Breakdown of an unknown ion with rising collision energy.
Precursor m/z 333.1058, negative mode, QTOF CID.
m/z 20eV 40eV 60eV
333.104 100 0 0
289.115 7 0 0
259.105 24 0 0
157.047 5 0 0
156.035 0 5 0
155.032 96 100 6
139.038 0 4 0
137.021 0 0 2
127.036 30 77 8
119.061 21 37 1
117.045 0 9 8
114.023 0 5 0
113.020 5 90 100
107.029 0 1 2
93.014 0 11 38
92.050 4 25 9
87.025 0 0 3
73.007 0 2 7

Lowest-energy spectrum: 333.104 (C17H15F2N2O3-) on top. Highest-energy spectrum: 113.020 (C6H3F2-) on top.
ADDUCT	[M-H]-
FRAGMENTS	259.105 C15H13F2N2-; 155.032 C8H5F2O-; 127.036 C7H5F2-; 119.061 C7H7N2-; 113.020 C6H3F2-; 93.014 C6H2F-; 92.050 C6H6N-
FORMULA	C17H16F2N2O3
SMILES	O=C(O)c1cccnc1CN1CCOC(c2ccc(F)c(F)c2)C1
NAME	2-{[2-(3,4-difluorophenyl)morpholin-4-yl]methyl}pyridine-3-carboxylic acid
